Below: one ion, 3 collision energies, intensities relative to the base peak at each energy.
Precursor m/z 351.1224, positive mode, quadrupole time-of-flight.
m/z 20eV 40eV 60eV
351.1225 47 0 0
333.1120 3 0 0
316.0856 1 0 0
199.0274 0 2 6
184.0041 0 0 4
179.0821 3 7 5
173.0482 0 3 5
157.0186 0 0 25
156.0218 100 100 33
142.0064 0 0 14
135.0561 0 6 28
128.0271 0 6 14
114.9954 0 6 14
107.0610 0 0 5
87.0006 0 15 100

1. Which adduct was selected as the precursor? [M+H]+
2. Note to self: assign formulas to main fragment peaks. 156.0218 C7H7ClNO+, 142.0064 C6H5ClNO+, 135.0561 C7H7N2O+, 128.0271 C6H7ClN+
3. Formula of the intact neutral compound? C16H19ClN4O3
4. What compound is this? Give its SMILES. c1nc(OC)c(Cl)cc1CNC(=O)c1n[nH]c2c1CC(C)OC2C
